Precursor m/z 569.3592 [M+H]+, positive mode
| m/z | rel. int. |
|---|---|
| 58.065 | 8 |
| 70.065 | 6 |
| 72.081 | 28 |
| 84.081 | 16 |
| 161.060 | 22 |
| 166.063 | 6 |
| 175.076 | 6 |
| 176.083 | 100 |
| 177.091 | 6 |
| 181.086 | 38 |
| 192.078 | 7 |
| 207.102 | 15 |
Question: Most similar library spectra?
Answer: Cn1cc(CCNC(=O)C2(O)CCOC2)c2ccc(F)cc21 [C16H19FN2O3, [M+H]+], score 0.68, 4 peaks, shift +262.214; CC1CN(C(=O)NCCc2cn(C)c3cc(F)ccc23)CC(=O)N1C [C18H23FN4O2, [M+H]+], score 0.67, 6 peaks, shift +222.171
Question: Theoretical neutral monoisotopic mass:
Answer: 568.3512
Question: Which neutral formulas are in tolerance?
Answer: C24H50FN6O6P (+1.0 ppm), C33H48N2O6 (+1.2 ppm), C25H51F2N6O2PS (+3.4 ppm); 91 CHNOPSFCl formulas within 5 ppm
Question: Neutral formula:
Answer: C33H48N2O6
Question: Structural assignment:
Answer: COc1cc(C=CCCCN2CCCN(CCCC=Cc3cc(OC)c(OC)c(OC)c3)CC2)cc(OC)c1OC
Question: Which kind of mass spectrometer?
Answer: Orbitrap ID-X
Question: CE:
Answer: NCE 60%
